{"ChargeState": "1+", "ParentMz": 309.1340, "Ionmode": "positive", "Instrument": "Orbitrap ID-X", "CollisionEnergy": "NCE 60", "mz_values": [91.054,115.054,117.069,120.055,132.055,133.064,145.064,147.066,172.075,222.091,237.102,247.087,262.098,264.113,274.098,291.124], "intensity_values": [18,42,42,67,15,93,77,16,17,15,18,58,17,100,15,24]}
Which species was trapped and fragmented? [M+H]+
What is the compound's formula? C17H16N4O2
Report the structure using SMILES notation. OC(CNc1ncnc2ncccc12)c1ccc2c(c1)CCO2
